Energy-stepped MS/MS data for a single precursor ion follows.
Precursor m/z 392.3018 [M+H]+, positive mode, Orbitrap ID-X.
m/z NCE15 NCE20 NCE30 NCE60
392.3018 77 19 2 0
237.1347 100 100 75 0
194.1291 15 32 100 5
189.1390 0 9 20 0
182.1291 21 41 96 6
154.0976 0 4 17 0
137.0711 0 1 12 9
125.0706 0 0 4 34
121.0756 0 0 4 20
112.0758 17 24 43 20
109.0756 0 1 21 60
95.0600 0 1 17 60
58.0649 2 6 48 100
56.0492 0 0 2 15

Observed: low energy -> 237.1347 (C11H17N4O2+) base peak; high energy -> 58.0649 (C3H8N+) base peak.
{"fragments": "237.1347 C11H17N4O2+; 194.1291 C10H16N3O+; 189.1390 C12H17N2+; 182.1291 C9H16N3O+; 154.0976 C7H12N3O+; 137.0711 C7H9N2O+; 125.0706 C6H9N2O+; 121.0756 C7H9N2+", "formula": "C21H37N5O2", "smiles": "C(C)C1(CC)CCC(NC(=O)NCC2OCCN(C)C2c2cnn(C)c2)CC1"}
